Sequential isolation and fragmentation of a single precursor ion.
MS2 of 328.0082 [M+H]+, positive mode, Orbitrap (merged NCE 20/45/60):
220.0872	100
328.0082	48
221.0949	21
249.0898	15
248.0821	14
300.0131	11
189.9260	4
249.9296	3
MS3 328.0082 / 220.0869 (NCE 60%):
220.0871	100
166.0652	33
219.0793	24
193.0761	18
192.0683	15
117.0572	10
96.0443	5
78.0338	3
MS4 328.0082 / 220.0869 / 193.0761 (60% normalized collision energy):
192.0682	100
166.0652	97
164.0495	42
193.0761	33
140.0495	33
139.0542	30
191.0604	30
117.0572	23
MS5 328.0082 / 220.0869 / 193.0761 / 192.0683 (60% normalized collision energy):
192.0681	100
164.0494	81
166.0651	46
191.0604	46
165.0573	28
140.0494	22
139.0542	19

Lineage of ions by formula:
C15H11BrN3O+, minus CHBrO gives C14H10N3+, minus CHN gives C13H9N2+, minus H gives C13H8N2+
{"formula": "C15H10BrN3O", "class": "Indoles", "smiles": "O=C1Cc2c([nH]c3ccc(Br)cc23)-c2ncccc2N1", "name": "1-Azakenpaullone"}
